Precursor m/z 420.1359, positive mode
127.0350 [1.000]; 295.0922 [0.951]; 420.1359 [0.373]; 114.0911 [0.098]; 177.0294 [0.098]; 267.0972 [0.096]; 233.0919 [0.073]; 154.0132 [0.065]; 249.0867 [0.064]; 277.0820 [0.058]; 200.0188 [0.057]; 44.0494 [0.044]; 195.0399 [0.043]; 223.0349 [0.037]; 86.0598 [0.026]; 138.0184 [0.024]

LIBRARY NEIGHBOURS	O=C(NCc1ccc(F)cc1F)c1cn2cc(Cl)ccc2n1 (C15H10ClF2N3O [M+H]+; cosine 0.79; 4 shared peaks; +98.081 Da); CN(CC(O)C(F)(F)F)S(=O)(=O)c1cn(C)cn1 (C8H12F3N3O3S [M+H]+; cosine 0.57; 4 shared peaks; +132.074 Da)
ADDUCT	[M+H]+
NEUTRAL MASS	419.1293
FORMULA	C20H19F2N3O5
PRECURSOR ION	C20H20F2N3O5+
FRAGMENTS	233.0919 C12H13N2O3+; 177.0294 C8H5N2O3+; 114.0911 C6H12NO+
SMILES	CC1CCOC2Cn3cc(C(=O)NCc4ccc(F)cc4F)c(=O)c(O)c3C(=O)N12
NAME	Dolutegravir
INSTRUMENT	Orbitrap ID-X
COLLISION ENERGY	merged NCE 20/45/60
